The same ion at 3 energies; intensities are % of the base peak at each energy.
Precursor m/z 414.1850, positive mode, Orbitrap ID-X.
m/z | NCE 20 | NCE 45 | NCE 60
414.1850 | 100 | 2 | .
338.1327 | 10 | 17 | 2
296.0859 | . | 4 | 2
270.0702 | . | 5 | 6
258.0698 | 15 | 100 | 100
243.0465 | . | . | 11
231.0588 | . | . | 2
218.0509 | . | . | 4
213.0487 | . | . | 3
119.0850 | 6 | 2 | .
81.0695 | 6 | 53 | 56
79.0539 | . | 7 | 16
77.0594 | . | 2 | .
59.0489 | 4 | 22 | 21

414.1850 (C22H28N3O3S+) rules the low-energy spectrum, and 258.0698 (C13H12N3OS+) rules the high-energy one.
{"adduct": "[M+H]+", "formula": "C22H27N3O3S", "smiles": "COCCOC1CCC(Nc2cc(=O)n(C)c3ccc(-c4cncs4)cc23)CC1", "name": "CD38 inhibitor 1"}
